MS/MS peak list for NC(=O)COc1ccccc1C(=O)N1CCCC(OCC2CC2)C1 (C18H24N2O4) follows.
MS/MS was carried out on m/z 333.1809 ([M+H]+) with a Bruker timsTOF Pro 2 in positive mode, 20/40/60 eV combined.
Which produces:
strong: [121.0289 [C7H5O2+]]
medium: [84.0810 [C5H10N+], 93.0339 [C6H5O+], 102.0917 [C5H12NO+], 150.0556 [C8H8NO2+], 178.0506 [C9H8NO3+], 279.1341 [C14H19N2O4+], 333.1811 [C18H25N2O4+]]
weak: [114.0918 [C6H12NO+]]
CCS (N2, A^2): 177.6
